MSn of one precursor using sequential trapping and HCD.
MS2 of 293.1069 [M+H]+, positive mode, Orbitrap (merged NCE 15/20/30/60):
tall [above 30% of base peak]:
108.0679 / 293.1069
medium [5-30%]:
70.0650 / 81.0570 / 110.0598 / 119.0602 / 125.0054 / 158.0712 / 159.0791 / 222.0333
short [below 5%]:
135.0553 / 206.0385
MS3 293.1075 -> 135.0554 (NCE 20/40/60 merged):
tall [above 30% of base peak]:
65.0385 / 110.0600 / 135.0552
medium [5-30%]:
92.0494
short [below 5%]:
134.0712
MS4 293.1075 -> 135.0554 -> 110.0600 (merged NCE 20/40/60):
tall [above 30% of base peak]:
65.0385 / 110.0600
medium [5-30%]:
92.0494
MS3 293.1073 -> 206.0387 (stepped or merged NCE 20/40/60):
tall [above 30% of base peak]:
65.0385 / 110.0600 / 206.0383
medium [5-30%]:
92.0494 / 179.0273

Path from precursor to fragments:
C13H17N4O2S+ -(C4H9NO)-> C9H8N3OS+
- From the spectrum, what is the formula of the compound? C13H16N4O2S
- SMILES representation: Cc1ccnc(-n2cc(S(=O)(=O)NC3(C)CC3)cn2)c1
